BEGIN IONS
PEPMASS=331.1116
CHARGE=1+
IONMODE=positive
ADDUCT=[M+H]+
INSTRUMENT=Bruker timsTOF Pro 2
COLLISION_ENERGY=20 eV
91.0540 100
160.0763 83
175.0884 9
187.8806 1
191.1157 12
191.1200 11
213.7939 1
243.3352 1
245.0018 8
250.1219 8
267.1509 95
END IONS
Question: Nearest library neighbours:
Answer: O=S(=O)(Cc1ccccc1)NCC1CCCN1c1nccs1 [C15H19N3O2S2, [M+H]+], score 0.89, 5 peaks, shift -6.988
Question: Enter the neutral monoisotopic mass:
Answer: 330.1038
Question: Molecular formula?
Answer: C17H18N2O3S
Question: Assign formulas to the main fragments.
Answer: 160.0763 C10H10NO+; 91.0540 C7H7+
Question: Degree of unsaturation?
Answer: 10
Question: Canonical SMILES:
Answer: O=C1Cc2ccccc2N1CCNS(=O)(=O)Cc1ccccc1
